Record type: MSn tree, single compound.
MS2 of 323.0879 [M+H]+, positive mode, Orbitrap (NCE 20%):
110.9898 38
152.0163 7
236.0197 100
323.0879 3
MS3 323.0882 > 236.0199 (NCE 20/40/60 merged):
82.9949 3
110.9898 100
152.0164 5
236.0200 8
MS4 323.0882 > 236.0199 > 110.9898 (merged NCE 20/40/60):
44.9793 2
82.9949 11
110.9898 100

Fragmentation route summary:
C15H19N2O2S2+ -(C4H9NO)-> C11H10NOS2+ -(C6H7NS)-> C5H3OS+
What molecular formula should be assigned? C15H18N2O2S2
Translate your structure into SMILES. O=C(NCC(c1cccs1)N1CCOCC1)c1cccs1
